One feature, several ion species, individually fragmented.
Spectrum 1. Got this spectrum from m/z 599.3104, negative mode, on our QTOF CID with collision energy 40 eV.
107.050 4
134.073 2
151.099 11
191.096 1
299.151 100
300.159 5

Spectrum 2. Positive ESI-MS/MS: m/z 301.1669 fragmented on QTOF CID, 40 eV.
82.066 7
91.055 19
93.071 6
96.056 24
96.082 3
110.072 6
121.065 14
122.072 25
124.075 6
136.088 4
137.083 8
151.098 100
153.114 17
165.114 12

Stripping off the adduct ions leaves 300.1588 from 599.3104 as [2M-H]-; 300.1596 from 301.1669 as [M+H]+.
1. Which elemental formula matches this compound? C16H20N4O2
2. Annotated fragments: from the [M+H]+ precursor, 153.114 C7H13N4+, 151.098 C7H11N4+, 122.072 C6H8N3+, 96.056 C4H6N3+, 91.055 C7H7+
3. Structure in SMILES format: Cc1ccc(OCC(=O)N2CCC(c3nnc[nH]3)CC2)cc1
